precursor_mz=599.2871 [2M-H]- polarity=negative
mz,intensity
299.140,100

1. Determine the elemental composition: C17H20N2O3
2. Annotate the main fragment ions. 299.140 C17H19N2O3-
3. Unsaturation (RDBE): 9
4. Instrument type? Bruker timsTOF Pro 2
5. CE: 20 eV
6. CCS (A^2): 242.1
